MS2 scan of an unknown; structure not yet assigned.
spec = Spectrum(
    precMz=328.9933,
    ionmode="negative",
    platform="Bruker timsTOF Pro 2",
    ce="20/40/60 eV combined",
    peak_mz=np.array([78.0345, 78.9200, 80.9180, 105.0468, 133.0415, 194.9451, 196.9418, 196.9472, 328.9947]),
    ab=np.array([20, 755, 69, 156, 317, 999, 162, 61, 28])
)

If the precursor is [M-H]-, then M = 328.9933 + 1.0073 = 330.0006 Da.
The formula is C15H11BrN2O2 (+0.6 ppm, RDBE 11).
Fragment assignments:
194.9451 C8H4BrO-, loss of C7H6N2O
133.0415 C7H5N2O-, loss of C8H5BrO
105.0468 C6H5N2-, loss of C9H5BrO2
78.9200 Br-, loss of C15H10N2O2; bromide
Everything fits 5-bromo-N-[(pyridin-4-yl)methyl]-1-benzofuran-2-carboxamide, C15H11BrN2O2, SMILES c12cc(Br)ccc1oc(C(=O)NCc1ccncc1)c2.
